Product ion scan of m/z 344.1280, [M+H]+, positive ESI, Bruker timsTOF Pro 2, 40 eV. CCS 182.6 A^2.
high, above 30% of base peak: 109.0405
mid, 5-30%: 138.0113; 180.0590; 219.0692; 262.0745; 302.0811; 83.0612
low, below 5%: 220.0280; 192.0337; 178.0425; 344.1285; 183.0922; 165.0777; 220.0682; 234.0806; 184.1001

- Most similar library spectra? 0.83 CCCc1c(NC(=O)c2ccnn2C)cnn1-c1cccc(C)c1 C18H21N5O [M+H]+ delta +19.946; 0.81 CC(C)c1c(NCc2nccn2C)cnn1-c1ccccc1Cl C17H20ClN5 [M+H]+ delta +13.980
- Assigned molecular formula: C17H18ClN5O
- Compute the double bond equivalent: 11
- Annotated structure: CC(C)c1c(NC(=O)c2ccnn2C)cnn1-c1ccccc1Cl
